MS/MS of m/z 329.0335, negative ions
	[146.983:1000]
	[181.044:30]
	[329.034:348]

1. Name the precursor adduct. [M-H]-
2. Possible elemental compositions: C15H11N2O5P (+0.7 ppm), C14H13ClF2N2OS (+0.8 ppm), C14H10ClF3N2O2 (+7.5 ppm); 103 CHNOPSFCl formulas within 10 ppm
3. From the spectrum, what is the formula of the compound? C14H13ClF2N2OS
4. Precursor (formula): C14H12ClF2N2OS-
5. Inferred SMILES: CCC(C)(NC(=O)c1ccc(Cl)c(F)c1F)c1nccs1
6. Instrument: Bruker timsTOF Pro 2
7. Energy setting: 20 eV
8. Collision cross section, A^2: 168.9
